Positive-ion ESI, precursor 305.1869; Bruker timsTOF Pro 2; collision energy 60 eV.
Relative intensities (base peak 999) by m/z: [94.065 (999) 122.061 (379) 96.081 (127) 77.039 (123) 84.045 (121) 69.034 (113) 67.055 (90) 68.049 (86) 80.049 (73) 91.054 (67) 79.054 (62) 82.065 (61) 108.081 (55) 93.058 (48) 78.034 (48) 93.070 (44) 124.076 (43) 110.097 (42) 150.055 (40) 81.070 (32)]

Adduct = [M+H]+
Formula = C17H24N2O3
Groups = amide; piperidine
Smiles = Cc1nc(C2CC2)oc1C(=O)N1CCCC2(CCCCO2)C1
